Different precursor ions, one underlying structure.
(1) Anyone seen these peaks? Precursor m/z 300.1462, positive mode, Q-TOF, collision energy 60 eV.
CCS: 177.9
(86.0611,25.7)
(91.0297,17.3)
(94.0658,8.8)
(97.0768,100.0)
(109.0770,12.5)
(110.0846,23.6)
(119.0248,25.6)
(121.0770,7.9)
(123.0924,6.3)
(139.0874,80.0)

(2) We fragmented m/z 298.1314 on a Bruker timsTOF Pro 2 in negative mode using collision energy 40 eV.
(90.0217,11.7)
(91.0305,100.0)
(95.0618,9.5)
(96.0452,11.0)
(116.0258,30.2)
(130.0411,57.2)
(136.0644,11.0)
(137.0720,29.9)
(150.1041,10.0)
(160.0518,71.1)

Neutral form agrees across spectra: 299.1389 from 300.1462 as [M+H]+; 299.1387 from 298.1314 as [M-H]-.
FORMULA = C15H17N5O2
FRAGMENTS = from the [M+H]+ precursor, 139.0874 C7H11N2O+, 119.0248 C6H3N2O+, 110.0846 C6H10N2+, 97.0768 C5H9N2+, 86.0611 C4H8NO+
SMILES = Cc1n[nH]c(C)c1C1COCCN1C(=O)c1ccc(C#N)[nH]1
NAME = 5-[3-(3,5-dimethyl-1H-pyrazol-4-yl)morpholine-4-carbonyl]-1H-pyrrole-2-carbonitrile
